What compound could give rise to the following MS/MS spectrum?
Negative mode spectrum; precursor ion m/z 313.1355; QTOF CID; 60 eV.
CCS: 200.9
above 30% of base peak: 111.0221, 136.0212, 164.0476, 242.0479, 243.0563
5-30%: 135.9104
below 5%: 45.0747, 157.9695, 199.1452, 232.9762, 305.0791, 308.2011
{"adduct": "[M-H]-", "formula": "C18H19FN2O2", "groups": "amide; benzene ring; pyridine; aryl fluoride", "name": "N-(7-fluoro-2,2-dimethyl-3,4-dihydro-2H-1-benzopyran-4-yl)-5-methylpyridine-3-carboxamide", "smiles": "Cc1cncc(C(=O)NC2CC(C)(C)Oc3cc(F)ccc32)c1"}
